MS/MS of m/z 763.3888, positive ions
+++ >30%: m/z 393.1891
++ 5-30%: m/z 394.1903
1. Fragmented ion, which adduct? [2M+Na]+
2. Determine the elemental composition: C20H26N4O3
3. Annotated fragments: 393.1891 C20H26N4NaO3+
4. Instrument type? Bruker timsTOF Pro 2
5. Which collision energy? 20 eV
6. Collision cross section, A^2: 282.3
